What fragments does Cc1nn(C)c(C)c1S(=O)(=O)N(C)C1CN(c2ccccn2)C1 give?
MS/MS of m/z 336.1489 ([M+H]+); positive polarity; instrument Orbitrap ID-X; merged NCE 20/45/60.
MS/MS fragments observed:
intense at m/z 336.149 [C15H22N5O2S+]	107.060 [C6H7N2+].
moderate at m/z 119.060 [C7H7N2+]	133.076 [C8H9N2+]	96.044	120.068 [C7H8N2+]	173.038 [C6H9N2O2S+]	57.057 [C3H7N+]	56.049 [C3H6N+].
faint at m/z 105.044 [C6H5N2+]	163.110 [C9H13N3+]	78.034 [C5H4N+].
